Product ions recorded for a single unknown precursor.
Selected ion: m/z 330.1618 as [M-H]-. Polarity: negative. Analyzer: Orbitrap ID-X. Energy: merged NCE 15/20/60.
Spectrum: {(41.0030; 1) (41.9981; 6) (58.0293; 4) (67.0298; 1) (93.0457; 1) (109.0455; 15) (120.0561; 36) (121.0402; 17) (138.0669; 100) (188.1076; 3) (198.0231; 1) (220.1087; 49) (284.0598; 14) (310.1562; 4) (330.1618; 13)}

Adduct [M-H]- -> M = 330.1618 + 1.0073 = 331.1691 Da
Accurate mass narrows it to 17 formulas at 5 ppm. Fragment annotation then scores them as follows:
C13H23ClFN7 +1.0 ppm, 82%
C18H22FN3O2 -1.6 ppm, 94%
C13H25N5O3S +3.8 ppm, 87%
With C18H22FN3O2, the peak at m/z 109.0455 becomes C7H6F-; with C13H25N5O3S it stays unassigned.
Result: C18H22FN3O2 explains the most MS/MS signal at -1.6 ppm, RDBE 9.
Key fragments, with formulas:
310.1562 C18H20N3O2-, loss of hydrogen fluoride (FH)
220.1087 C11H14N3O2-, loss of C7H7F
188.1076 C12H14NO-, loss of C6H7FN2O
138.0669 C6H8N3O-, loss of C12H13FO
121.0402 C6H5N2O-, loss of C12H16FNO
120.0561 C6H6N3-, loss of C12H15FO2
109.0455 C7H6F-, loss of C11H15N3O2
58.0293 C2H4NO-, loss of C16H17FN2O
41.9981 CNO-, loss of C17H21FN2O; cyanate
Observed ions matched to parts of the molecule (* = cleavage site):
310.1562 *c1ccccc1CC1(O)CCN(C(=O)CCc2cnc[nH]2)CC1
220.1087 *C1(O)CCN(C(=O)CCc2cnc[nH]2)CC1
188.1076 *c1ccccc1CC1(O)CCN(*)CC1
138.0669 *N(*)C(=O)CCc1cnc[nH]1
With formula C18H22FN3O2, the structure that explains the spectrum is c1(F)ccccc1CC1(O)CCN(C(=O)CCc2cnc[nH]2)CC1.
